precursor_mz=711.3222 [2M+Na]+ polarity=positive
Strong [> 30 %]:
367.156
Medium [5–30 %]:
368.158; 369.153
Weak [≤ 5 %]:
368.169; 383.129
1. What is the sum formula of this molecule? C18H24N4OS
2. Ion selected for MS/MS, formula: C36H48N8NaO2S2+
3. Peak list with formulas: 367.156 C18H24N4NaOS+
4. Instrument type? Bruker timsTOF Pro 2
5. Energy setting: 20 eV
6. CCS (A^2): 258.0
